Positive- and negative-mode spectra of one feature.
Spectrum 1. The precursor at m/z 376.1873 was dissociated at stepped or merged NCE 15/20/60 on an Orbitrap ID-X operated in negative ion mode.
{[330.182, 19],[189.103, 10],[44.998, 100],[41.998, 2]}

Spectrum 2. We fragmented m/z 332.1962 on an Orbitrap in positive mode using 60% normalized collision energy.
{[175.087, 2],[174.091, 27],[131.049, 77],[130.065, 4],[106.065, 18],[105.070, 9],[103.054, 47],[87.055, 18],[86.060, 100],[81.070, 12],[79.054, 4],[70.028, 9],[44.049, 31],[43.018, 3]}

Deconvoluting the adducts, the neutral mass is 331.1891 from 376.1873 as [M+HCOO]-; 331.1889 from 332.1962 as [M+H]+.
{"formula": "C18H25N3O3", "fragments": "from the [M+H]+ precursor, 174.091 C11H12NO+, 131.049 C9H7O+, 103.054 C8H7+, 86.060 C4H8NO+, 44.049 C2H6N+", "smiles": "O=C1CC(c2ccccc2)N(C(=O)NC2CCC(O)CC2)CCN1"}
